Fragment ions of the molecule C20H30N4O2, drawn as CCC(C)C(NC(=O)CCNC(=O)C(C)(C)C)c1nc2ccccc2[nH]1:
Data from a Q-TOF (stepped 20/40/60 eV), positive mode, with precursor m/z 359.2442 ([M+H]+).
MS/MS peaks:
119.061:9[C7H7N2+] 131.061:22[C8H7N2+] 132.069:21[C8H8N2+] 145.077:7 156.102:10[C8H14NO2+] 187.124:84[C12H15N2+] 204.150:13[C12H18N3+] 359.245:100[C20H31N4O2+]
